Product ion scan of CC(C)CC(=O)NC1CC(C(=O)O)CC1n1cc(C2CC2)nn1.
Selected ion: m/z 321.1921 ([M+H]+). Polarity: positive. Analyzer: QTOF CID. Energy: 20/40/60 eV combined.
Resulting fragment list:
82.0658|1000 (C5H8N+) / 128.0711|900 (C6H10NO2+) / 191.1185|291 / 192.1053|258 / 209.1291|639 / 237.1351|867 (C11H17N4O2+) / 293.1868|275 / 321.1929|521 (C16H25N4O3+)
